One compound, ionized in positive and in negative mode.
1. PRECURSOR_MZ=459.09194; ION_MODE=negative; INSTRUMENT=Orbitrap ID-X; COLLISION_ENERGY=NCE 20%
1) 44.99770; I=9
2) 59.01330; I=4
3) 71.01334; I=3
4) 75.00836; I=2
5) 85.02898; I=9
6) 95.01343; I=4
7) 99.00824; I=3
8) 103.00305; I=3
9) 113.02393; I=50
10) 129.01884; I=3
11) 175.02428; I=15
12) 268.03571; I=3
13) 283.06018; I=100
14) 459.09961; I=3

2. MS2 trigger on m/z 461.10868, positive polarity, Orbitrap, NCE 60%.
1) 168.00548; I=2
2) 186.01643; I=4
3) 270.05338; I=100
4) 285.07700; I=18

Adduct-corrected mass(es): 460.0992 from 459.09194 as [M-H]-, 460.1014 from 461.10868 as [M+H]+.
What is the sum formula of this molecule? C22H20O11. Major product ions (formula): from the [M+H]+ precursor, 285.07700 C16H13O5+, 270.05338 C15H10O5+. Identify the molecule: oroxylin A glucuronide. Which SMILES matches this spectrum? COc1c(OC2OC(C(=O)O)C(O)C(O)C2O)cc2oc(-c3ccccc3)cc(=O)c2c1O. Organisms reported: Scutellaria baicalensis, Scutellaria lateriflora and 11 more.
